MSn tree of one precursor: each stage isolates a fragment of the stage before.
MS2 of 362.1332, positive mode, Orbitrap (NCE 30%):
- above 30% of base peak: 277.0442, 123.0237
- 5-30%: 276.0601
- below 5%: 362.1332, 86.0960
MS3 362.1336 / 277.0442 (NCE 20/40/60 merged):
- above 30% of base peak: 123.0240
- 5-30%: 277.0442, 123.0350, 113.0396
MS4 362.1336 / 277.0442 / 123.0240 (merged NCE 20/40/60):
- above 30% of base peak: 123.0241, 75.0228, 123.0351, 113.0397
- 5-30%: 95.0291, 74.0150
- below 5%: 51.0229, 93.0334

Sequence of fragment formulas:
C18H21FN3O2S+, minus C5H11N gives C13H10FN2O2S+, minus C6H6N2OS gives C7H4FO+
adduct: [M+H]+
formula: C18H20FN3O2S
smiles: O=C(CCc1csc(NC(=O)c2ccc(F)cc2)n1)NC1CCCC1
